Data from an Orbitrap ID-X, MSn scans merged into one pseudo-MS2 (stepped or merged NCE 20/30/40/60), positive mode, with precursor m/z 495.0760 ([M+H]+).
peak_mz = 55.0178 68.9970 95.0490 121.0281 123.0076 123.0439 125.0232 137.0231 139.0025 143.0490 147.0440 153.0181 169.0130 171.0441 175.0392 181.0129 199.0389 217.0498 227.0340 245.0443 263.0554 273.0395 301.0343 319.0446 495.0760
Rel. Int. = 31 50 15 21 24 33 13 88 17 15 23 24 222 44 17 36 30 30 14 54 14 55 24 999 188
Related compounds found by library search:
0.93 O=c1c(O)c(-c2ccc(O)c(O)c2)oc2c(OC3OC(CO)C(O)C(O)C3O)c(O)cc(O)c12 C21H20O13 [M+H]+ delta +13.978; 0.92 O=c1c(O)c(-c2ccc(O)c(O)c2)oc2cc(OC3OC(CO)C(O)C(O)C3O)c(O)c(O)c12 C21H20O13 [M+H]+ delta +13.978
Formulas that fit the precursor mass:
C15H19N4O13P (+0.2 ppm), C21H18O14 (-1.9 ppm), C13H26Cl2F2N2O9S (-3.4 ppm), C16H12F6N8O2S (-4.2 ppm); 285 CHNOPSFCl formulas within 5 ppm
Formula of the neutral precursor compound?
C21H18O14
Main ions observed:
319.0446 C15H11O8+, 273.0395 C14H9O6+, 181.0129 C8H5O5+, 68.9970 C3HO2+, 55.0178 C3H3O+
Signature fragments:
153.0181 = flavonoid A-ring RDA ion (1,3A+)
Chemical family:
Phenylpropanoids and polyketides / Flavonoids
Moieties:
carboxylic acid, phenol, alcohol, glycoside, benzene ring
Library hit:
Hibifolin
Connectivity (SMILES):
O=C(O)C1OC(Oc2c(O)cc(O)c3c(=O)c(O)c(-c4ccc(O)c(O)c4)oc23)C(O)C(O)C1O
What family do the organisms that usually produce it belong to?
Malvaceae
